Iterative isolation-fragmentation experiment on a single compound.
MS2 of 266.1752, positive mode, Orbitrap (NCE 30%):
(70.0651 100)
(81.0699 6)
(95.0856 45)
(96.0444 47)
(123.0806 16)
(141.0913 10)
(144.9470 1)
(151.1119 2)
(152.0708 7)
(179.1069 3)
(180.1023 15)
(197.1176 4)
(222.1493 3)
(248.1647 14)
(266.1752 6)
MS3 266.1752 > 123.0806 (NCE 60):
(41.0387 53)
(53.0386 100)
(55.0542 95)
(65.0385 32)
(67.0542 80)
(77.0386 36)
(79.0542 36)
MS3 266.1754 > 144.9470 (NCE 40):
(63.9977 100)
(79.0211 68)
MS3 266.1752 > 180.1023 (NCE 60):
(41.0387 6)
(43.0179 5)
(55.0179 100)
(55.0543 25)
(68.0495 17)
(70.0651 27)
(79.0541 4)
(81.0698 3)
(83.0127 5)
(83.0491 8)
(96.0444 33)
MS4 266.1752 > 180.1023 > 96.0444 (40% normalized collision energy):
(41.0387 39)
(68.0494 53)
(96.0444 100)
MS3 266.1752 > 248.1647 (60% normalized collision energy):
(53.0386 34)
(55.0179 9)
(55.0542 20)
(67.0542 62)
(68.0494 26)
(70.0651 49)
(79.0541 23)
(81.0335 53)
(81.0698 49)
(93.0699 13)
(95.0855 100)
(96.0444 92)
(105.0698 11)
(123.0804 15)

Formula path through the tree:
C15H24NO3+ -(C7H13NO2)-> C8H11O+
C15H24NO3+ -(C5H10O)-> C10H14NO2+ -(C5H8O)-> C5H6NO+
C15H24NO3+ -(H2O)-> C15H22NO2+
Q: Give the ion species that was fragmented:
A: [M+H-H2O]+
Q: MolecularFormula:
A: C15H25NO4
Q: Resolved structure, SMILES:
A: CC(C(=O)CCCCC(O)C(C)O)C(=O)N1C=CCC1
